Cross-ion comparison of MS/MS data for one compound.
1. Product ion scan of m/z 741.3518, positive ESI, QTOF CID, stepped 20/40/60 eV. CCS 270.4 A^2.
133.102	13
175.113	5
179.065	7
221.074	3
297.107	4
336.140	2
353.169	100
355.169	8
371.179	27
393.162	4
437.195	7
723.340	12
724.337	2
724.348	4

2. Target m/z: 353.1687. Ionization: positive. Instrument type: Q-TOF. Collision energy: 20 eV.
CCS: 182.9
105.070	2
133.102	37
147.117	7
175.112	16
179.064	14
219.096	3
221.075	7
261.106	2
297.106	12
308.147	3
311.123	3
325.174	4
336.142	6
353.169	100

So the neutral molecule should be 370.1723 from 741.3518 as [2M+H]+, 370.1720 from 353.1687 as [M+H-H2O]+.
Formula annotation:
C21H26N2O2S
Which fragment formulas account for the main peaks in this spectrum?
from the [2M+H]+ precursor, 353.169 C21H25N2OS+, 297.107 C17H17N2OS+, 179.065 C9H11N2S+, 175.113 C12H15O+, 133.102 C10H13+
What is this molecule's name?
N-(3-cyano-4,5,6,7-tetrahydro-1-benzothiophen-2-yl)-2-(3-hydroxyadamantan-1-yl)acetamide
Enter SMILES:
N#Cc1c(NC(=O)CC23CC4CC(CC(O)(C4)C2)C3)sc2c1CCCC2
